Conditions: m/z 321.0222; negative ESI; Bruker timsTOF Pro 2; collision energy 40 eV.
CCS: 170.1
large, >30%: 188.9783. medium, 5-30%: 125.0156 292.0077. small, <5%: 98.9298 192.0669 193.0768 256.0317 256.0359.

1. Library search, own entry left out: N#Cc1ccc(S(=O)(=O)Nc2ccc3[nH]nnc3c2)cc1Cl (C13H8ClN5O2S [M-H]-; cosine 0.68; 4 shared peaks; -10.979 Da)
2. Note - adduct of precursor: [M-H]-
3. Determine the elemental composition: C13H11ClN4O2S
4. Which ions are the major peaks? 188.9783 C7H6ClO2S-; 125.0156 C7H6Cl-
5. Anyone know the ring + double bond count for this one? 10
6. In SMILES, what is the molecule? Cc1ccc(S(=O)(=O)Nc2ccc3[nH]nnc3c2)c(Cl)c1
